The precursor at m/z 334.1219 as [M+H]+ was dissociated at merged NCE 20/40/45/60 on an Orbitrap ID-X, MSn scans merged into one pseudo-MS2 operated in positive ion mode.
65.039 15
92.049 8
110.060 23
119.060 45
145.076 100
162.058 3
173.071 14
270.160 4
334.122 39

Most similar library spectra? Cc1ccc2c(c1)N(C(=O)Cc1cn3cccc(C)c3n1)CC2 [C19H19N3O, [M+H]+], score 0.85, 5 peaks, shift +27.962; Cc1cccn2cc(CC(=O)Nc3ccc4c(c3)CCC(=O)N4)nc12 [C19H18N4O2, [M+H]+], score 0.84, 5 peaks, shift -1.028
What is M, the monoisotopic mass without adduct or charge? 333.1147
Formula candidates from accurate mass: C16H19N3O3S (-0.3 ppm), C14H21FNO5P (+1.5 ppm), C13H17F2N3O5 (+3.0 ppm), C10H25Cl2N5OS (-3.2 ppm); 33 CHNOPSFCl formulas within 5 ppm
Empirical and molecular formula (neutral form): C16H19N3O3S
Fragment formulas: 270.160 C16H20N3O+; 173.071 C10H9N2O+; 162.058 C6H12NO2S+; 145.076 C9H9N2+; 119.060 C7H7N2+; 110.060 C6H8NO+; 92.049 C6H6N+; 65.039 C5H5+
Index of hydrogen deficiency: 9
Assigned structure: Cc1cccn2cc(CC(=O)N3CC4CS(=O)(=O)CC4C3)nc12
